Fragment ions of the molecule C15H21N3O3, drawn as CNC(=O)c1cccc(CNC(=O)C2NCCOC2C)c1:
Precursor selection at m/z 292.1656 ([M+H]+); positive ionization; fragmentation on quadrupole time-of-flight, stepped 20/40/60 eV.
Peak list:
│ Product m/z │ relative abundance [%] │ annotation │
│ 292.1663 │ 35 │ C15H22N3O3+ │
│ 261.1240 │ 6 │ C14H17N2O3+ │
│ 165.1028 │ 9 │ C9H13N2O+ │
│ 148.0763 │ 12 │ C9H10NO+ │
│ 119.0502 │ 7 │ C8H7O+ │
│ 100.0765 │ 100 │ C5H10NO+ │
│ 98.0608 │ 3 │ C5H8NO+ │
│ 91.0551 │ 3 │ C7H7+ │
│ 82.0662 │ 7 │ C5H8N+ │
